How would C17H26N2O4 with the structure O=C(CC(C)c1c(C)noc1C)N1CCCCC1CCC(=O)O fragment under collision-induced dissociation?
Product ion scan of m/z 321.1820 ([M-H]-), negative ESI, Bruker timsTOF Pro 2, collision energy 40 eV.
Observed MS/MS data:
110.0981 ... 0.11, 138.0926 ... 0.12, 156.1030 ... 1.00
Collision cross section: 178.8
